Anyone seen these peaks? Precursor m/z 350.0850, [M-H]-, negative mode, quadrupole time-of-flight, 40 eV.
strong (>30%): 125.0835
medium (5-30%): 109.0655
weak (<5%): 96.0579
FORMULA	C15H18ClN5OS
FRAGMENTS	125.0835 C5H9N4-; 96.0579 C4H6N3-
RDBE	9
GROUPS	urea; thioether; benzene ring; aryl chloride
SMILES	CCc1nc(CNC(=O)NC2CCSc3ccc(Cl)cc32)n[nH]1
NAME	1-(6-chloro-3,4-dihydro-2H-1-benzothiopyran-4-yl)-3-[(5-ethyl-1H-1,2,4-triazol-3-yl)methyl]urea
